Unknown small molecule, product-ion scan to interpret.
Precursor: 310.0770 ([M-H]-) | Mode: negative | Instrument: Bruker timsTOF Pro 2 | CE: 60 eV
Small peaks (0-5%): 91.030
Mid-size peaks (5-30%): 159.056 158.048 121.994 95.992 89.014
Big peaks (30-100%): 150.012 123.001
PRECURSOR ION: C15H12N5OS-
FRAGMENTS: 159.056 C9H7N2O-, 150.012 C6H4N3S-
FORMULA: C15H13N5OS
GROUPS: aniline nitrogen; benzene ring; thiophene; imidazole; pyrimidine
SMILES: CC(Nc1ncnc2sccc12)c1ccc2[nH]c(=O)[nH]c2c1
NAME: 5-[1-({thieno[2,3-d]pyrimidin-4-yl}amino)ethyl]-2,3-dihydro-1H-1,3-benzodiazol-2-one
